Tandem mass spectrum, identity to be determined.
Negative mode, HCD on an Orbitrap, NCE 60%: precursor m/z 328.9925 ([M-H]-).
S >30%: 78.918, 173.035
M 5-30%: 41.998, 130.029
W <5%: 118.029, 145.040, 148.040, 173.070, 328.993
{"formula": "C15H11BrN2O2", "smiles": "O=C1Cc2cc(NC(=O)c3ccc(Br)cc3)ccc2N1"}
